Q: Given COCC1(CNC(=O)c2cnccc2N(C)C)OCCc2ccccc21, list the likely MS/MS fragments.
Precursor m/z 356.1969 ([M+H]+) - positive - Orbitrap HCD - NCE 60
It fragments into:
major (30-100%) at m/z 96.0805 / 107.0601 [C6H7N2+] / 122.0836 [C7H10N2+] / 135.0551 [C7H7N2O+] / 149.0708 [C8H9N2O+] / 164.0818 [C8H10N3O+].
moderate (5-30%) at m/z 79.0413 [C5H5N+] / 107.0728 / 108.0680 [C6H8N2+] / 111.0789 / 121.0758 [C7H9N2+] / 122.0712 [C6H8N3+] / 139.0864 / 148.0630 [C8H8N2O+] / 150.0661 [C7H8N3O+] / 178.0978 [C9H12N3O+].
